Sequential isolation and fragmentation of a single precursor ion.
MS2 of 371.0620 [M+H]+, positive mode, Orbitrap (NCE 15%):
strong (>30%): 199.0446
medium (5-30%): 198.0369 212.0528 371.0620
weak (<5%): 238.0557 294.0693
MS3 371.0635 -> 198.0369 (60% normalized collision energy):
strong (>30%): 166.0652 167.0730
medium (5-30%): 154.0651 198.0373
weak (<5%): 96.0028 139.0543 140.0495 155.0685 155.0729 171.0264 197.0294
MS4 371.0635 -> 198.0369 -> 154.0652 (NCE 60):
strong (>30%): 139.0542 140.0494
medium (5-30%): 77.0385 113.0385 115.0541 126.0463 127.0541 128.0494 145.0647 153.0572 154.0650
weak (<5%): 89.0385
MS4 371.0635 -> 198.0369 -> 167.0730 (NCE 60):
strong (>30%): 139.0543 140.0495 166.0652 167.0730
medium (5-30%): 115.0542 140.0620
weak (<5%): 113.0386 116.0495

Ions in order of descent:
C17H15N4O2S2+ -(C5H7N3O2S)-> C12H8NS+ -(CS)-> C11H8N+
formula: C17H14N4O2S2
smiles: c12ccccc1N(Cc1nnc(SCC(N)=O)o1)c1ccccc1S2
name: 2-{[5-(10H-phenothiazin-10-ylmethyl)-1,3,4-oxadiazol-2-yl]sulfanyl}acetamide
